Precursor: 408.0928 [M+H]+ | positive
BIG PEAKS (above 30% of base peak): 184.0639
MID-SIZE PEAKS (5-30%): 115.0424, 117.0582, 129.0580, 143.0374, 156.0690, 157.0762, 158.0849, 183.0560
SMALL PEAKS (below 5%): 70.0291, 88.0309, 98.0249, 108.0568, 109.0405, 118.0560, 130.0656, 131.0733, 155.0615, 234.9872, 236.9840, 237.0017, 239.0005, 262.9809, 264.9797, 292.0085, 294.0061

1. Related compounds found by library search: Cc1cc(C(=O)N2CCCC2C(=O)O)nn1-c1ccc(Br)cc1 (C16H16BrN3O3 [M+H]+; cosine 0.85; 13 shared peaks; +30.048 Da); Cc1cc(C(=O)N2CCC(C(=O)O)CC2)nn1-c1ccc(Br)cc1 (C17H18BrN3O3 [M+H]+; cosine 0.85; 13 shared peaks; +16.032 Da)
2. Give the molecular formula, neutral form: C18H22BrN3O3
3. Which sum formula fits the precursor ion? C18H23BrN3O3+
4. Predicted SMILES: Cc1cc(C(=O)NCCC(=O)OC(C)(C)C)nn1-c1ccc(Br)cc1
5. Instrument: Bruker timsTOF Pro 2
6. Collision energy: 60 eV
7. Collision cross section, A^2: 198.1
